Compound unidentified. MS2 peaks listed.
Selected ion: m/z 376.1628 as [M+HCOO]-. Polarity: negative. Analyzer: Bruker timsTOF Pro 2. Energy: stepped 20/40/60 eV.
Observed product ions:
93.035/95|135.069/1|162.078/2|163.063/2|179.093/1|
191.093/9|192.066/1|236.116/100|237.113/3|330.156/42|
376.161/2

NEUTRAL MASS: 331.1644
PRECURSOR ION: C17H22N5O5-
FRAGMENTS: 330.156 C16H20N5O3-, 236.116 C10H14N5O2-, 191.093 C9H11N4O-, 93.035 C6H5O-
NEUTRAL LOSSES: CH2O2 (formic acid from the adduct) to 330.156
FORMULA: C16H21N5O3
RDBE: 9
GROUPS: alcohol, urea, benzene ring
SMILES: O=C(NCc1nnc2n1CCC2)NCC(O)COc1ccccc1
NAME: 1-(2-hydroxy-3-phenoxypropyl)-3-({5H,6H,7H-pyrrolo[2,1-c][1,2,4]triazol-3-yl}methyl)urea
